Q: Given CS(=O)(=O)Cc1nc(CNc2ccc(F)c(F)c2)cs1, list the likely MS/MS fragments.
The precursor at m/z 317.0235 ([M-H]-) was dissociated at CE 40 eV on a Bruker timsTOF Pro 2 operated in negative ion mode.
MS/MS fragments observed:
[63.9632, 4%] (O2S-)
[78.9867, 13%] (CH3O2S-)
[82.9966, 7%] (C4H3S-)
[102.9739, 22%]
[110.0075, 11%] (C5H4NS-)
[117.9975, 100%]
[125.0178, 14%] (C5H5N2S-)
[128.0318, 20%] (C6H4F2N-)
[134.9584, 18%]
[205.0582, 6%]
[237.0288, 9%] (C11H7F2N2S-)
[238.0391, 35%] (C11H8F2N2S-)
